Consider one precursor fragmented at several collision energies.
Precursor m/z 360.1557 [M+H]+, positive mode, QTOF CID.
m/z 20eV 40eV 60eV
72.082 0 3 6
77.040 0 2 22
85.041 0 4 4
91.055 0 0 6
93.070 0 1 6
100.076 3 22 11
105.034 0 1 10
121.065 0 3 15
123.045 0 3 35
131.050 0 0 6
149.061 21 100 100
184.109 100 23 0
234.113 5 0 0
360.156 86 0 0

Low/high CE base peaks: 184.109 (C8H14N3O2+) / 149.061 (C9H9O2+).
1. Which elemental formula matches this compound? C18H21N3O5
2. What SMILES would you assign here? O1CCOc2ccc(CC(=O)N3CC(C)OC(c4nnc(C)o4)C3)cc21
